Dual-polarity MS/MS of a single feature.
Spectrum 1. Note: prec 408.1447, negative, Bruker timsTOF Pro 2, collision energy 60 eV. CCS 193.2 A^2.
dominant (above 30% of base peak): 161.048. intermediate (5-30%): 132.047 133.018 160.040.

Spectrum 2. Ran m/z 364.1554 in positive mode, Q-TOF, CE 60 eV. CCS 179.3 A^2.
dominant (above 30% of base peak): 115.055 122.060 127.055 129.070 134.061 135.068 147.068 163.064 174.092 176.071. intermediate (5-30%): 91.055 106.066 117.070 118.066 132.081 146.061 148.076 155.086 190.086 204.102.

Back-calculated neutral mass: 363.1465 from 408.1447 as [M+HCOO]-; 363.1481 from 364.1554 as [M+H]+.
Give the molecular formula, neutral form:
C22H21NO4
Main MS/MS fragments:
from the [M+HCOO]- precursor, 161.048 C9H7NO2-; 160.040 C9H6NO2-; 133.018 C7H3NO2-; 132.047 C8H6NO-
Please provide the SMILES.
O=C1CCc2cc(OCC(O)COc3ccc4ccccc4c3)ccc2N1
